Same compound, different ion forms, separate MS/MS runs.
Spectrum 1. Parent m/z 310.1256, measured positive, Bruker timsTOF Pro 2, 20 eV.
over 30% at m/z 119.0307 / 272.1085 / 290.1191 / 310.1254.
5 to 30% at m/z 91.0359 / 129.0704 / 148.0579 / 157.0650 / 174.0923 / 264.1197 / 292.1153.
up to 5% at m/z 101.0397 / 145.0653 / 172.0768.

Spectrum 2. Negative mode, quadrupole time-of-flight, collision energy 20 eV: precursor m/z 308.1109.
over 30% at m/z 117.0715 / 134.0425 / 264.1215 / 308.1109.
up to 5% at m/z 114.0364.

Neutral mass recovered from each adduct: 309.1183 from 310.1256 as [M+H]+, 309.1182 from 308.1109 as [M-H]-.
- Candidate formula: C16H17F2NO3
- Which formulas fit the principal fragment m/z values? from the [M+H]+ precursor, 292.1153 C16H16F2NO2+; 290.1191 C16H17FNO3+; 272.1085 C16H15FNO2+; 174.0923 C8H13FNO2+; 119.0307 C5H5F2O+
- Annotation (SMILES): O=C(O)C1CN(C(=O)C2(C(F)F)CC2)CC1c1ccccc1
